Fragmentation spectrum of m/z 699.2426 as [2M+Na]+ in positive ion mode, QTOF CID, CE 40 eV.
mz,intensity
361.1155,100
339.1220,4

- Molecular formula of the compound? C19H18N2O4
